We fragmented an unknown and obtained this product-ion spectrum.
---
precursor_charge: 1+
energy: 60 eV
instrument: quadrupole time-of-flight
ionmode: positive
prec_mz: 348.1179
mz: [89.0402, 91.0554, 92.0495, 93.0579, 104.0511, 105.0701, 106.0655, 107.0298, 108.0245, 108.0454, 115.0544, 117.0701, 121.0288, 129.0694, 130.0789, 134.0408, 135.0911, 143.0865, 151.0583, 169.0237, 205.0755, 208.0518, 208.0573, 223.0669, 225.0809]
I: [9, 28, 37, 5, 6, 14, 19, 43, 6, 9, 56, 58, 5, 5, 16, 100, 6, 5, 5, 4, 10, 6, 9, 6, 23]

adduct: [M+H]+
formula: C17H18FN3O2S
smiles: CC(C)NS(=O)(=O)c1ccc(NCc2cc(C#N)ccc2F)cc1
